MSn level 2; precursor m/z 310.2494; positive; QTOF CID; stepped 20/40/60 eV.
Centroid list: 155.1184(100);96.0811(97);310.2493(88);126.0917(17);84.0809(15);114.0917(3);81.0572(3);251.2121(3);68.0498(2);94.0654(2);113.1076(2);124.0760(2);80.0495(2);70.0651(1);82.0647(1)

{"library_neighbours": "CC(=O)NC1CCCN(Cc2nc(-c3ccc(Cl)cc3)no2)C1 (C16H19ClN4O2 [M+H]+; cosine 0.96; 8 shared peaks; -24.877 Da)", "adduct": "[M+H]+", "neutral_mass": "309.2416", "formula": "C17H31N3O2", "precursor_ion": "C17H32N3O2+", "diagnostic_ions": "84.0809 = tetrahydropyridinium (piperidine type)", "smiles": "CC(=O)NC1CCCN(CC(=O)N(C)C2CCC(C)CC2)C1"}
